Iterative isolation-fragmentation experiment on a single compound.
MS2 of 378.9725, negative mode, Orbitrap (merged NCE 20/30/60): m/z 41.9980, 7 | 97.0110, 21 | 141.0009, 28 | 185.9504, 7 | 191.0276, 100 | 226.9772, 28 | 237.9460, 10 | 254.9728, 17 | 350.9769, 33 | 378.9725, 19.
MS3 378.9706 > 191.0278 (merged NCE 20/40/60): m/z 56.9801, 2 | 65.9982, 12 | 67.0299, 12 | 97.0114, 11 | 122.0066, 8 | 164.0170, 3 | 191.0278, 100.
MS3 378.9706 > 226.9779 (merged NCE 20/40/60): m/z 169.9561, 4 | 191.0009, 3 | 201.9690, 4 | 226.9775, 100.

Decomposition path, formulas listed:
C16H9Cl2N2O3S- -(C7H4O2S)-> C9H5Cl2N2O-
Question: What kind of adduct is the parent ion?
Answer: [M-H]-
Question: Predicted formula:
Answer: C16H10Cl2N2O3S
Question: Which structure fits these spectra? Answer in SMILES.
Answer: Cc1cc(C(=O)NN=Cc2coc3c(Cl)cc(Cl)cc3c2=O)cs1
